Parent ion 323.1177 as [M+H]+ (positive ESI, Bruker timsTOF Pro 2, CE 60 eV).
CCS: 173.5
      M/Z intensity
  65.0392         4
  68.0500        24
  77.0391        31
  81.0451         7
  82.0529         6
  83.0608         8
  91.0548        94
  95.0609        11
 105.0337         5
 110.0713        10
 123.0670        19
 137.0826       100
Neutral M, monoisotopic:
322.1100
Parent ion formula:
C14H19N4O3S+
Which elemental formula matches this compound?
C14H18N4O3S
How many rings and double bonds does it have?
8
What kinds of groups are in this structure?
methoxy, aniline nitrogen, sulfonamide, benzene ring
What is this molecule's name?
N-(3-cyclopropyl-1-methyl-1H-1,2,4-triazol-5-yl)-2-methoxy-5-methylbenzene-1-sulfonamide
Assigned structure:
COc1ccc(C)cc1S(=O)(=O)Nc1nc(C2CC2)nn1C
